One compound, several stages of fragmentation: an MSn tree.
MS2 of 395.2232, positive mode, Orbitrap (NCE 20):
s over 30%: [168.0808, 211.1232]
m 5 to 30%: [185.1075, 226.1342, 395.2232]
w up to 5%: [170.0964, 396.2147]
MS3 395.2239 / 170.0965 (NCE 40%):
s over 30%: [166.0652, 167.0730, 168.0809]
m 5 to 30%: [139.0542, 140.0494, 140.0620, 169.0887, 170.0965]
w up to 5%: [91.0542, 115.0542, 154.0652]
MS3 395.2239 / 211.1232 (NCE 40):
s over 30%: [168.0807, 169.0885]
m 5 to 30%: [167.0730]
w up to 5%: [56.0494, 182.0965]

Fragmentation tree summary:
C26H27N4+, minus C14H15N3 gives C12H12N+
C26H27N4+, minus C12H12N2 gives C14H15N2+
Precursor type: [M+H]+
Proposed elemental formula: C26H26N4
Connectivity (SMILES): c1ccc(-c2ccc(CNCCNCc3ccc(-c4ccccn4)cc3)cc2)nc1
